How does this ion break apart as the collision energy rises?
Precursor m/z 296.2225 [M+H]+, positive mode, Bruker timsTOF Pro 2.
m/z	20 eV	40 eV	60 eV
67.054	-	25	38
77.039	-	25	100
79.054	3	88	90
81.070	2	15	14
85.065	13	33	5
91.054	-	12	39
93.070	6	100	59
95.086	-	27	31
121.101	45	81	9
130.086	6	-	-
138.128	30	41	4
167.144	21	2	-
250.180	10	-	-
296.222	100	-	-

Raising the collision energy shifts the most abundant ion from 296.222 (C17H30NO3+) to 77.039 (C6H5+).
1. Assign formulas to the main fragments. 167.144 C11H19O+; 138.128 C9H16N+; 121.101 C9H13+; 95.086 C7H11+; 93.070 C7H9+; 91.054 C7H7+; 85.065 C5H9O+; 81.070 C6H9+
2. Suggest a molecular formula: C17H29NO3
3. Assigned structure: N(C(=O)C1CCOCC1)C1CC(OCC)C12CCCCC2
4. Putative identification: N-{3-ethoxyspiro[3.5]nonan-1-yl}oxane-4-carboxamide
